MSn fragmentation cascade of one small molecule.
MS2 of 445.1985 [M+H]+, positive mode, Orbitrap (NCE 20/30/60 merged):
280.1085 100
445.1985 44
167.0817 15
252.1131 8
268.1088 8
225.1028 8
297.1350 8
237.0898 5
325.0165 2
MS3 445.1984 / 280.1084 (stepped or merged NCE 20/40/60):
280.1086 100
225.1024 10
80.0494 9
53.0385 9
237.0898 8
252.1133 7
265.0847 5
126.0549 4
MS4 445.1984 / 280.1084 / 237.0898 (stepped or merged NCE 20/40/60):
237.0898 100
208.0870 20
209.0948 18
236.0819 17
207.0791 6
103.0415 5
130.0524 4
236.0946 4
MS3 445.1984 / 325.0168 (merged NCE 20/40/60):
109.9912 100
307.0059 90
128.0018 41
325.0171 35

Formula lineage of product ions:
C24H25N6O3+, minus C8H11N3O gives C16H14N3O2+
Give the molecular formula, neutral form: C24H24N6O3
Q: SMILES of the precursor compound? COc1ccc(-c2cc3nc4c(c(=O)n3[nH]2)CN(C(=O)c2n[nH]c3c2CCCC3)CC4)cc1
